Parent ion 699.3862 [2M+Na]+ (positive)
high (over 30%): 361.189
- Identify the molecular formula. C21H26N2O2
- Give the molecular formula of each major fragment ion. 361.189 C21H26N2NaO2+
- Instrument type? Bruker timsTOF Pro 2
- CE: 40 eV
- Collision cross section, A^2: 273.4
